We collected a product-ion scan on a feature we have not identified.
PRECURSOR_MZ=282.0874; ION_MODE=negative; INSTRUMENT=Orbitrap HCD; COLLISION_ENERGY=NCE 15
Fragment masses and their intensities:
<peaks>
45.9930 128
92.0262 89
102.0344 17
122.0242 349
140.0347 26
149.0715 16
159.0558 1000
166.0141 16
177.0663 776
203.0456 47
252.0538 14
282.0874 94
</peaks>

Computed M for [M-H]-: 282.0874 + 1.0073 = 283.0947
Note: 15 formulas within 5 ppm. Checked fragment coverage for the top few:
C9H14N7O2P +0.1 ppm, 96%
C8H10FN9O2 +1.9 ppm, 96%
C15H13N3O3 -3.6 ppm, 99%
The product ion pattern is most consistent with C15H13N3O3 (mass error -3.6 ppm, RDBE 11).
Formulas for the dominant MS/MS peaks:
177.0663 C9H9N2O2-, loss of C6H3NO
159.0558 C9H7N2O-, loss of C6H5NO2
122.0242 C6H4NO2-, loss of C9H8N2O
45.9930 NO2-, loss of C15H12N2O
Fragment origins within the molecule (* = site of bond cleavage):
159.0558 *C1Nc2ccccc2C(=O)N1C
122.0242 *c1ccc([N+](=O)[O-])cc1
The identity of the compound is CN1C(=O)c2ccccc2NC1c1ccc([N+](=O)[O-])cc1, formula C15H13N3O3.
